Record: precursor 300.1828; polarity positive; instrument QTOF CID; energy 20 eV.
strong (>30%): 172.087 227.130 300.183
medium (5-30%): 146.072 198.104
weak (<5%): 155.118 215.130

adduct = [M+H]+
neutral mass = 299.1746
precursor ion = C16H22N5O+
fragments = 227.130 C13H15N4+, 198.104 C12H12N3+, 172.087 C10H10N3+
formula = C16H21N5O
groups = amide, tertiary amine, benzene ring, piperazine
smiles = CNC(=O)CCN1CCN(c2nncc3ccccc23)CC1
